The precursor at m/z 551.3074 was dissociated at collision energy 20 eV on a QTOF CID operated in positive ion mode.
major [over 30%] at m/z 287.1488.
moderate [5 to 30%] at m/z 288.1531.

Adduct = [2M+Na]+
Neutral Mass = 264.1586
Formula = C13H20N4O2
Fragments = 287.1488 C13H20N4NaO2+
Rdbe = 6
